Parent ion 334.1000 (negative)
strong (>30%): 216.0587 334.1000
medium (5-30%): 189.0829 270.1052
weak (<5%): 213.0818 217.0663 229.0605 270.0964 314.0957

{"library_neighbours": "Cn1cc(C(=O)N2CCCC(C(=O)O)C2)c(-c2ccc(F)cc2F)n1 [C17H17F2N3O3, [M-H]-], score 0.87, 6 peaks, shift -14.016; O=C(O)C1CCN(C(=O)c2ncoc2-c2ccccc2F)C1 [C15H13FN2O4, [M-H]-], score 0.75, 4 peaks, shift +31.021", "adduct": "[M-H]-", "neutral_mass": "335.1081", "candidate_formulas": "C16H15F2N3O3 (-2.6 ppm), C12H19F2N5S2 (+6.8 ppm), C17H13F4N3 (+8.1 ppm); 68 CHNOPSFCl formulas within 10 ppm", "formula": "C16H15F2N3O3", "smiles": "Cn1cc(C(=O)N2CCC(C(=O)O)C2)c(-c2ccc(F)cc2F)n1", "instrument": "Bruker timsTOF Pro 2", "collision_energy": "20 eV", "ccs": "186.4"}
